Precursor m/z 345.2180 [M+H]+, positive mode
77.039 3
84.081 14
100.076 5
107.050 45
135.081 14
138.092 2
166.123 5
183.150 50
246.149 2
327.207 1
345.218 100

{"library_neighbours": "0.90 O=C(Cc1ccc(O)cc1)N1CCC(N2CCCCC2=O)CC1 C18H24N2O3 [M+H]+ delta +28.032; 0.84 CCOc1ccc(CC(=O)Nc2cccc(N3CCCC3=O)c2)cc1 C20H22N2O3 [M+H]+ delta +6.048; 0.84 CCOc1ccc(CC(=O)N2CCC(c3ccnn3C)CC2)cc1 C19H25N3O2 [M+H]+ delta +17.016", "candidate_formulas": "C20H28N2O3 (+2.1 ppm), C19H33ClO3 (-3.2 ppm), C17H32ClF3O (+3.9 ppm), C20H28F4 (-5.8 ppm), C18H27F3N2O (+9.2 ppm); 27 CHNOPSFCl formulas within 10 ppm", "formula": "C20H28N2O3", "fragments": "183.150 C10H19N2O+, 135.081 C9H11O+, 107.050 C7H7O+, 100.076 C5H10NO+, 84.081 C5H10N+", "diagnostic_ions": "107.050 = hydroxybenzyl, 84.081 = tetrahydropyridinium (piperidine type), 77.039 = phenyl", "name": "1'-[2-(4-ethoxyphenyl)acetyl]-[1,4'-bipiperidin]-2-one", "smiles": "CCOc1ccc(CC(=O)N2CCC(N3CCCCC3=O)CC2)cc1", "instrument": "Bruker timsTOF Pro 2", "collision_energy": "20/40/60 eV combined", "ccs": "188.7"}
